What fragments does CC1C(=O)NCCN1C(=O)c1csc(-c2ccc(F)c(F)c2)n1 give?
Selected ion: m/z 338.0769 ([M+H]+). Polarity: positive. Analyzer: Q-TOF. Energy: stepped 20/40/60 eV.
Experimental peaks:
mz,intensity,formula
140.031,8,
152.031,14,
196.004,23,C9H4F2NS+
223.014,48,C10H5F2N2S+
223.999,80,C10H4F2NOS+
267.040,100,C12H9F2N2OS+
310.082,64,C14H14F2N3OS+
338.078,30,C15H14F2N3O2S+
